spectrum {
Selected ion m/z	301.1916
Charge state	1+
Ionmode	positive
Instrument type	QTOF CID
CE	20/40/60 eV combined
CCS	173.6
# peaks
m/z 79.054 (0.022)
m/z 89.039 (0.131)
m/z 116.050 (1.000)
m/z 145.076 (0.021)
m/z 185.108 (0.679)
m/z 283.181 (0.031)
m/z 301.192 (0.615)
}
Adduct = [M+H]+
Formula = C18H24N2O2
Smiles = CC1(O)CCOCC1C1CCCN1Cc1ccc(C#N)cc1
